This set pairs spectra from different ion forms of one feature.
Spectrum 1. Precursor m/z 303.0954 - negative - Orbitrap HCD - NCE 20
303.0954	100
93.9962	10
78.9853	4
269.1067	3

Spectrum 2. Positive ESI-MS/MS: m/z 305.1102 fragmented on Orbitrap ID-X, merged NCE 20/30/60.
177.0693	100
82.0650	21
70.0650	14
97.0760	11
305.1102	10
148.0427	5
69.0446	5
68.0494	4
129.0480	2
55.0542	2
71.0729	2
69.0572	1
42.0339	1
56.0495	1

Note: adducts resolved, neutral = 304.1027 from 303.0954 as [M-H]-, 304.1029 from 305.1102 as [M+H]+.
Q: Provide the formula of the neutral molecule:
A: C11H20N4O2S2
Q: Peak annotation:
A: from the [M-H]- precursor, 93.9962 CH4NO2S-; 78.9853 CH3O2S-
Q: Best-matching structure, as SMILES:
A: C(c1nc(C(C)C)ns1)N1CCC(NS(C)(=O)=O)C1
